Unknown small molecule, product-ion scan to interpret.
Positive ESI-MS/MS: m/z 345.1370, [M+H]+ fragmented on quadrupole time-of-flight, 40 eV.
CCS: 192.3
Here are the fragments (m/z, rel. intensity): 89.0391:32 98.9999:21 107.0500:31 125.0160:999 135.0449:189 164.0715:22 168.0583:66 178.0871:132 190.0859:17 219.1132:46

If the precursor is [M+H]+, then M = 345.1370 - 1.0073 = 344.1297 Da.
Of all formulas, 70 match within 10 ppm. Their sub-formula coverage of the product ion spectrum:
C19H21ClN2O2 +1.7 ppm, 100%
C14H22Cl2N6 +4.1 ppm, 100%
C10H20N10S2 -4.8 ppm, 100%
C13H16N10S +5.0 ppm, 100%
While C19H21ClN2O2 and C14H22Cl2N6 explain an equal share of the peaks, the assignment goes to C19H21ClN2O2 (+1.7 ppm, RDBE 10).
The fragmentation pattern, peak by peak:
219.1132 C12H15N2O2+, loss of C7H7Cl
178.0871 C10H12NO2+, loss of C9H10ClN
168.0583 C9H11ClN+, loss of C10H11NO2
135.0449 C8H7O2+, loss of C11H15ClN2
125.0160 C7H6Cl+, loss of C12H16N2O2; chlorobenzyl
Annotation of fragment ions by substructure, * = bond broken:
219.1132 *N1CCN(Cc2ccc(C(=O)O)cc2)CC1
135.0449 *Cc1ccc(C(=O)O)cc1
125.0160 *Cc1ccc(Cl)cc1
Which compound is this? 4-({4-[(4-chlorophenyl)methyl]piperazin-1-yl}methyl)benzoic acid, C19H21ClN2O2, SMILES O=C(O)c1ccc(CN2CCN(Cc3ccc(Cl)cc3)CC2)cc1.
